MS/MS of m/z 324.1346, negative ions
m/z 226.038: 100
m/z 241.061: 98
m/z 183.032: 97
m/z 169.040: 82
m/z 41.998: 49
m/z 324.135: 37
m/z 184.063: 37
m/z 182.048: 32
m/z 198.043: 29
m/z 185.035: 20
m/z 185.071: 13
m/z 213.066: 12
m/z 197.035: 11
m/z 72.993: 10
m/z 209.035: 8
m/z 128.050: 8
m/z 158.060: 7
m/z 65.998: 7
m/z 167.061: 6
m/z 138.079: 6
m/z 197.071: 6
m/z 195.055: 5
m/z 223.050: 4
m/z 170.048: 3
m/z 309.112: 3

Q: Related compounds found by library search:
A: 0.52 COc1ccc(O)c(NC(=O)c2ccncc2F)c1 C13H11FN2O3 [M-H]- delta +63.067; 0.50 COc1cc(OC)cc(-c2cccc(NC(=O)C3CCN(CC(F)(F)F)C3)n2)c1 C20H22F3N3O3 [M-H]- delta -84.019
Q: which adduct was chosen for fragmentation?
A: [M-H]-
Q: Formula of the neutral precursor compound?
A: C18H19N3O3
Q: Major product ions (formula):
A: 185.071 C11H9N2O-; 185.035 C10H5N2O2-; 184.063 C11H8N2O-; 183.032 C11H5NO2-; 182.048 C11H6N2O-; 169.040 C10H5N2O-; 128.050 C9H6N-; 41.998 CNO-
Q: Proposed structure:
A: COc1ccc2nccc(C(=O)Nc3cc(C(C)(C)C)no3)c2c1
Q: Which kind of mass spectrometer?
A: Orbitrap ID-X
Q: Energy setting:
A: NCE 45
